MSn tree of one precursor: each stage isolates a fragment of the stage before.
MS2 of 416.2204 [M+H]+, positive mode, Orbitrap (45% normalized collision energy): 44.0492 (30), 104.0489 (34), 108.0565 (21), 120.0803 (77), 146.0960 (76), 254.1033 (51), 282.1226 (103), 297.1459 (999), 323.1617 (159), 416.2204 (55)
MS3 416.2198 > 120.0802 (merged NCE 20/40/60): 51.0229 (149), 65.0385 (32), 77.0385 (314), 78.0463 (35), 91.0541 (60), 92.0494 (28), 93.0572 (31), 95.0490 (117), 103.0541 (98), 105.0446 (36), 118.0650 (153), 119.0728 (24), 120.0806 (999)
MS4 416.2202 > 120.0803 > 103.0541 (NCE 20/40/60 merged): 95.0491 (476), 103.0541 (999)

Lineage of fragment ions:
C23H26N7O+ -(C15H16N6O)-> C8H10N+ -(H3N)-> C8H7+
1. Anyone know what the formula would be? C23H25N7O
2. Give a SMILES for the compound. c1ccc(N2CCN(c3nc(Nc4ccc(OC)cc4)nc4c3cnn4C)CC2)cc1
